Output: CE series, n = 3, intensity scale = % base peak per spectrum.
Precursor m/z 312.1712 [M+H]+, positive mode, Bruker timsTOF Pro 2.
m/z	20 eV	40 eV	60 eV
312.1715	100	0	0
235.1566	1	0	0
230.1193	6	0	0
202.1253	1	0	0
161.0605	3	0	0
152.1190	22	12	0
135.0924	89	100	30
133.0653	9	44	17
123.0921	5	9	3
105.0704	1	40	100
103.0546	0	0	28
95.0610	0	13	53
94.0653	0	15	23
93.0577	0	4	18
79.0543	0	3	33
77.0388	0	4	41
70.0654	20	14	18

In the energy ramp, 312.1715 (C18H22N3O2+) starts as the base peak and 105.0704 (C8H9+) ends as it.
Fragmentation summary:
152.1190 C8H14N3+; 135.0924 C8H11N2+; 133.0653 C9H9O+; 105.0704 C8H9+; 103.0546 C8H7+; 95.0610 C5H7N2+; 94.0653 C6H8N+; 93.0577 C6H7N+
Q: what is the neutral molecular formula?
C18H21N3O2
Deduced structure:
Cn1cc(C2CCCN2C(=O)C2COc3ccccc3C2)cn1
